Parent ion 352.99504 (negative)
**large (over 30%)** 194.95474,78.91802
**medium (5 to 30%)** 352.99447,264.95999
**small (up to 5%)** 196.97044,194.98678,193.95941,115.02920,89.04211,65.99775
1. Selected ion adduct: [M-H]-
2. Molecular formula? C14H15BrN2O2S
3. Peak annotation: 264.95999 C10H6BrN2O2-, 89.04211 C4H9S-, 78.91802 Br-
4. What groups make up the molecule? thioether; benzene ring; pyrimidine; aryl bromide
5. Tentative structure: CC(C)CSc1nc(O)cc(=O)n1-c1ccc(Br)cc1
6. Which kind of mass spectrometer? Orbitrap ID-X
7. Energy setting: merged NCE 15/20/60
